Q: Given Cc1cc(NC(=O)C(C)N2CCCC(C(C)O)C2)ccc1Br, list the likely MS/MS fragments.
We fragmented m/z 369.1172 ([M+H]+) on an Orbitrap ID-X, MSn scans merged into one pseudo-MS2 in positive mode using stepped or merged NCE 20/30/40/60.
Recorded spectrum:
43.018 (4, C2H3O+), 44.049 (10, C2H6N+), 45.034 (10, C2H5O+), 56.049 (4, C3H6N+), 72.081 (74, C4H10N+), 138.128 (5, C9H16N+), 156.138 (100, C9H18NO+), 369.117 (17, C17H26BrN2O2+)
